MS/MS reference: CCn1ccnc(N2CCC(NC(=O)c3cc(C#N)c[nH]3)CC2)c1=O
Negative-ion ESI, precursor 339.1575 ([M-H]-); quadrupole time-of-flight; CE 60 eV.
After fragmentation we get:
 ProductMz  Intensity Annotation
================================
    89.014         20     C5HN2-
    90.023         69    C5H2N2-
    91.031        999    C5H3N2-
   118.017         49
   134.036         52   C6H4N3O-
   160.052        194   C8H6N3O-
Ion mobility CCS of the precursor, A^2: 195.2
